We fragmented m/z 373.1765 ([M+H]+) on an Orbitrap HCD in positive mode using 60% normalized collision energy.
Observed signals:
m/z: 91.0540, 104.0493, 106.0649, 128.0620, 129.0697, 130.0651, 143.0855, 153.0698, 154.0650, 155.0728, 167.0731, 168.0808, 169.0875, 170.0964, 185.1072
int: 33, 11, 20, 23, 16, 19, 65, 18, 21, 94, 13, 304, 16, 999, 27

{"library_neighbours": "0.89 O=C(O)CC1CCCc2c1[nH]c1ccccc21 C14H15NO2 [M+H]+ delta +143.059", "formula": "C21H20N6O", "fragments": "170.0964 C12H12N+; 168.0808 C12H10N+; 155.0728 C11H9N+; 143.0855 C11H11+; 91.0540 C7H7+", "groups": "amide, benzene ring, indole", "name": "(2S)-2-phenyl-N-(2,3,4,9-tetrahydro-1H-carbazol-1-yl)-2-(1H-tetrazol-1-yl)acetamide", "smiles": "O=C(NC1CCCc2c1[nH]c1ccccc21)C(c1ccccc1)n1cnnn1"}
